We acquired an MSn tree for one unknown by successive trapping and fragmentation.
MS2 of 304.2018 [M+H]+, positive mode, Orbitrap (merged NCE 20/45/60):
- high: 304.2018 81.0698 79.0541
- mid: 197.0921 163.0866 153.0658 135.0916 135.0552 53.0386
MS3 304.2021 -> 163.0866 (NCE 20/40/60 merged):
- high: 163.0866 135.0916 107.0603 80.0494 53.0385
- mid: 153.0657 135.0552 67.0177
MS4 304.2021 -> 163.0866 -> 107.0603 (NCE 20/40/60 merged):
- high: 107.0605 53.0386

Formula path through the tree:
C17H26N3O2+ -(C8H15NO)-> C9H11N2O+ -(C3H4O)-> C6H7N2+
Q: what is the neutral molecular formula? C17H25N3O2. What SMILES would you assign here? CCn1nc2c(c1C(=O)NCC=CC1CC1)CC(C)OC2C.
